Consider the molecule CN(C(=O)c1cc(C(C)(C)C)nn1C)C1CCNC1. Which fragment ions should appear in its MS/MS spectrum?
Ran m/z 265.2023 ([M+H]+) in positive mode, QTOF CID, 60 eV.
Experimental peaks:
strong (>30%): 165.1031 122.0846 121.0770
medium (5-30%): 150.0797 109.0404 107.0612 94.0661 93.0581 81.0460 80.0507
weak (<5%): 82.0299 77.0392
